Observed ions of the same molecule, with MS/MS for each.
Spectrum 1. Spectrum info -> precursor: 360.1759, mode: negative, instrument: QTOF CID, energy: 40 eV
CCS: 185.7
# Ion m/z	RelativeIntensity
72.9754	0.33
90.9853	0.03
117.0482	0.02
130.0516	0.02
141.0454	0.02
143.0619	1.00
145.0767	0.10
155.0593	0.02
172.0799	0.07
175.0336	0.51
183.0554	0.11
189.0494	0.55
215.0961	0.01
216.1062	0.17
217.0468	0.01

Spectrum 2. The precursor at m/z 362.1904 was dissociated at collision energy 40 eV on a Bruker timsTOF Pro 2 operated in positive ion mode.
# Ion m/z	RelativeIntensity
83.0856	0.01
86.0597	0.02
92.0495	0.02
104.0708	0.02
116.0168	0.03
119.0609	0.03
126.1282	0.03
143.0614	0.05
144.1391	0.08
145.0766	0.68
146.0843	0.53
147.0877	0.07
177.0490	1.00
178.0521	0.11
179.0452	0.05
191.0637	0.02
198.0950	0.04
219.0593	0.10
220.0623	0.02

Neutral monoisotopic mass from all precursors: 361.1832 from 360.1759 as [M-H]-, 361.1831 from 362.1904 as [M+H]+.
Question: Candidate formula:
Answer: C19H27N3O2S
Question: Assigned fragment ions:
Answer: from the [M-H]- precursor, 216.1062 C10H18NO2S-, 189.0494 C10H9N2S-, 175.0336 C9H7N2S-, 143.0619 C9H7N2-, 72.9754 C2HOS-
Question: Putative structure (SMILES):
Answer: CC(SCC(=O)N(CCO)C1CCCCC1)c1nc2ccccc2[nH]1
